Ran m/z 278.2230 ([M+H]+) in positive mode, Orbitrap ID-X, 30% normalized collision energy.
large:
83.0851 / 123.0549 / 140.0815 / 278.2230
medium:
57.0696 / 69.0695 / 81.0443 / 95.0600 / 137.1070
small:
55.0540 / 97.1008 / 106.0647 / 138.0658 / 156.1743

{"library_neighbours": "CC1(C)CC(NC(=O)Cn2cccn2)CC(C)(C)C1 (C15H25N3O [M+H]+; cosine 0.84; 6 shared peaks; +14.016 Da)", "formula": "C16H27N3O", "fragments": "140.0815 C6H10N3O+; 123.0549 C6H7N2O+; 95.0600 C5H7N2+; 83.0851 C6H11+; 81.0443 C4H5N2+; 69.0695 C5H9+; 57.0696 C4H9+; 55.0540 C4H7+", "smiles": "CC1(C)CC(NC(=O)CCc2cn[nH]c2)CC(C)(C)C1", "name": "3-(1H-PYRAZOL-4-YL)-N-(3,3,5,5-TETRAMETHYLCYCLOHEXYL)PROPANAMIDE"}
